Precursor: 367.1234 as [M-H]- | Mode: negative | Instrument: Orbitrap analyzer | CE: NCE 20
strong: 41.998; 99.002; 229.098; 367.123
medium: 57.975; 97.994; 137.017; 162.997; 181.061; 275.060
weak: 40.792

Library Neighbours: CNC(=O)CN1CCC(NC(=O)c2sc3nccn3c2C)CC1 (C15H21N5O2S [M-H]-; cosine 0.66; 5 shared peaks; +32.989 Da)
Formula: C19H20N4O2S
Diagnostic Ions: 41.998 = cyanate
Rdbe: 12
Groups: amide, lactam, benzene ring, imidazole, thiazole
Smiles: c1cn2c(CC(=O)N3CCCNC(=O)C3Cc3ccccc3)csc2n1
